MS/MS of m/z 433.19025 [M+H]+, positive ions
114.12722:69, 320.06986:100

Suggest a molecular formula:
C21H28N4O4S
Assign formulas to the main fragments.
320.06986 C14H14N3O4S+, 114.12722 C7H16N+
What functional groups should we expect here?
methoxy, tertiary amine, benzene ring, thiazole
Candidate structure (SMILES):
COc1ccc(C(c2sc3ncnn3c2O)N(C)C2CCCCC2)c(OC)c1OC
Instrument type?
Orbitrap ID-X
CE:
NCE 20
